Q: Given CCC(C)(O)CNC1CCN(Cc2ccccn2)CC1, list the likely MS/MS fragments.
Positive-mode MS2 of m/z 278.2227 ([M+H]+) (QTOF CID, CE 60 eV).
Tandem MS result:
dominant [>30%] | 92.0506 [C6H6N+]
intermediate [5-30%] | 82.0660 [C5H8N+] / 117.0583 [C8H7N+] / 121.0772 [C7H9N2+] / 130.0661 [C9H8N+]
minor [<5%] | 68.0511 [C4H6N+] / 78.0338 [C5H4N+] / 83.0738 [C5H9N+] / 91.0552 / 94.0674 [C6H8N+] / 106.0658 [C7H8N+] / 118.0661 [C8H8N+] / 119.0611 [C7H7N2+] / 132.0815 [C9H10N+] / 143.0739 [C10H9N+] / 144.0813 [C10H10N+]
